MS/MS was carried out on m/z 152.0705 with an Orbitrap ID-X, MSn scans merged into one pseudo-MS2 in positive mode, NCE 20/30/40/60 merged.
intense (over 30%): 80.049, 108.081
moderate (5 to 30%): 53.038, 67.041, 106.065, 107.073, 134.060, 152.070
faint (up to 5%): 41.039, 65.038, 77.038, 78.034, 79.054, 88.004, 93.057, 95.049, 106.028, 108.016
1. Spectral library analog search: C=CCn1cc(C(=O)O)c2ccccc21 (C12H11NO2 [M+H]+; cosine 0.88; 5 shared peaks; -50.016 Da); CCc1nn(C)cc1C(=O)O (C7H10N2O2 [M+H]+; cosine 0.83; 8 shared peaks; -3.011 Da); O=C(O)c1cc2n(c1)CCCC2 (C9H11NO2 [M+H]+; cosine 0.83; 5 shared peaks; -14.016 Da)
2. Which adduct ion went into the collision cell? [M+H]+
3. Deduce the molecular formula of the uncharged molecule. C8H9NO2
4. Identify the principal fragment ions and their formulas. 134.060 C8H8NO+; 108.081 C7H10N+; 107.073 C7H9N+; 106.065 C7H8N+; 106.028 C6H4NO+; 93.057 C6H7N+; 80.049 C5H6N+; 67.041 C4H5N+
5. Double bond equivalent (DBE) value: 5
6. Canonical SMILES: O=C(O)c1cc2n(c1)CCC2
